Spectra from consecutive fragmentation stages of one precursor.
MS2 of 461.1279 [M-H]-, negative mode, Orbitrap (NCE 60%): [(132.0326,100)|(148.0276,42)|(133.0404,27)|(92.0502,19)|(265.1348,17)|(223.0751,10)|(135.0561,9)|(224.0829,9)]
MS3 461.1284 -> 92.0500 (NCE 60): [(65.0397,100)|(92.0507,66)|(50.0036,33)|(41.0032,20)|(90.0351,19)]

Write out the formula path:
C24H21N4O4S- -(C18H15N3O4S)-> C6H6N-
Formula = C24H22N4O4S
Smiles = O=C(NCc1ccc2c(c1)CCC2)c1ccc(NS(=O)(=O)c2ccc3[nH]c(=O)[nH]c3c2)cc1
